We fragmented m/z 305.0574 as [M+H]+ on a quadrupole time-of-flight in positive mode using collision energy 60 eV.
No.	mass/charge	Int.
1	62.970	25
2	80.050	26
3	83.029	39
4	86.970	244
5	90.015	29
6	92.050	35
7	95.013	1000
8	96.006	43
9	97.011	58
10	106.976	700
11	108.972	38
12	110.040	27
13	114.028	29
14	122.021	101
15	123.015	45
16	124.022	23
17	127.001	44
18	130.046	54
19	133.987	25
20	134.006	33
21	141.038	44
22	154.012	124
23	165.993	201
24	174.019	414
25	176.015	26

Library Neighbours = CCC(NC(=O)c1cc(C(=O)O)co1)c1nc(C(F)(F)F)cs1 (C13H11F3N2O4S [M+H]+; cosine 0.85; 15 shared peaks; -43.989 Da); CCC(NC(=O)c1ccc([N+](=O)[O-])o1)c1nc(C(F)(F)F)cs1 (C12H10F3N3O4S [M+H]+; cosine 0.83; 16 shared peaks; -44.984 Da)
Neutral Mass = 304.0493
Formula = C12H11F3N2O2S
Smiles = o1cccc1C(=O)NC(CC)c1nc(C(F)(F)F)cs1
